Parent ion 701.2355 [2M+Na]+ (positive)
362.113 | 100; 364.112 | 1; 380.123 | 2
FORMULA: C13H20F3N3O2S
INSTRUMENT: Bruker timsTOF Pro 2
COLLISION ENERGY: 20 eV
CCS: 253.1
